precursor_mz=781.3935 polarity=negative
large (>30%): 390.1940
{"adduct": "[2M-H]-", "formula": "C22H25N5O2", "rdbe": "13", "instrument": "Bruker timsTOF Pro 2", "collision_energy": "40 eV", "ccs": "276.5"}
